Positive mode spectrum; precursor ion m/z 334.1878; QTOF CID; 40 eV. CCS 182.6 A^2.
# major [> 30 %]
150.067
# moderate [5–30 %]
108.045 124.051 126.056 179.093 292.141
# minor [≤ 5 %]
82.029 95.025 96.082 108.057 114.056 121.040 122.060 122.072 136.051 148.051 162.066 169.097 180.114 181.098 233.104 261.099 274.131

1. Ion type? [M+H]+
2. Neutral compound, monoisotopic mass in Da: 333.1801
3. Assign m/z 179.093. C8H11N4O+
4. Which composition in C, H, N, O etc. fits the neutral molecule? C16H23N5O3
5. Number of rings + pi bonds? 8
6. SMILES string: O=C(NC)C1CC(=O)N(C2CN(c3nccc(OC(C)C)n3)C2)C1
